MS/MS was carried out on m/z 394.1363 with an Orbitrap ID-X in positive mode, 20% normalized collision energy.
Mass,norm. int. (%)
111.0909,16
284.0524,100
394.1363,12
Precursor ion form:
[M+H]+
What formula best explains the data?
C17H23N5O2S2
Main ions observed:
284.0524 C11H14N3O2S2+
Structure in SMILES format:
c1(-c2c(C)nn(CCNS(=O)(=O)c3c(C)nn(C)c3C)c2C)ccsc1
